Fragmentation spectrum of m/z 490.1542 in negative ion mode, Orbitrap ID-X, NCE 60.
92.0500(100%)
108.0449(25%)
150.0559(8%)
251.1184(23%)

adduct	[M+Cl]-
formula	C27H25N3O4
fragments	251.1184 C16H15N2O-; 108.0449 C6H6NO-; 92.0500 C6H6N-
name	1-(4-acetyl-3,4-dihydro-2H-1,4-benzoxazine-2-carbonyl)-N-phenyl-1,2,3,4-tetrahydroquinoline-2-carboxamide
smiles	CC(=O)N1CC(C(=O)N2c3ccccc3CCC2C(=O)Nc2ccccc2)Oc2ccccc21
